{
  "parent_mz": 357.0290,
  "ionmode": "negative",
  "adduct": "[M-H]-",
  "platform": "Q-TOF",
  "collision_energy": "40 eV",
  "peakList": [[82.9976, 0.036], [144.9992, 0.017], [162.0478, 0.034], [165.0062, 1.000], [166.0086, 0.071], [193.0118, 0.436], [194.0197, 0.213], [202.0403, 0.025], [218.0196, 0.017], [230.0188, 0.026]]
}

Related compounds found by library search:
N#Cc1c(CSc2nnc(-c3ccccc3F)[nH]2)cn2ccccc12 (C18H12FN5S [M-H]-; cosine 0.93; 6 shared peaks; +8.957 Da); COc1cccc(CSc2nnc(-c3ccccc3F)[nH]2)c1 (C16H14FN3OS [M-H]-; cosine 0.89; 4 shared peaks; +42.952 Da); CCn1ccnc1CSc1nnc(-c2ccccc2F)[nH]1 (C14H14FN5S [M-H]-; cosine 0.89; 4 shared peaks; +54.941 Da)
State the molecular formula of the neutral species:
C16H11FN4OS2
Write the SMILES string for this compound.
Fc1ccccc1-c1nnc(SCc2coc(-c3cccs3)n2)[nH]1
